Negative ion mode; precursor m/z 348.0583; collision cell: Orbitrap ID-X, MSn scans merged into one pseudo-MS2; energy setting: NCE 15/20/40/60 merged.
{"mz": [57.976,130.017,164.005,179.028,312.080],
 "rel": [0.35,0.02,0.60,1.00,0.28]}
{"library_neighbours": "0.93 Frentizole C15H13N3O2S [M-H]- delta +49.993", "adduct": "[M+Cl]-", "candidate_formulas": "C10H14F3N3O5 (+1.1 ppm), C16H15N3O2S (+1.3 ppm), C8H16F5N3O2S (+1.8 ppm); 25 CHNOPSFCl formulas within 5 ppm", "formula": "C16H15N3O2S", "precursor_ion": "C16H15ClN3O2S-", "fragments": "312.080 C16H14N3O2S-; 179.028 C8H7N2OS-", "smiles": "COc1ccc2nc(NC(=O)Nc3cccc(C)c3)sc2c1"}
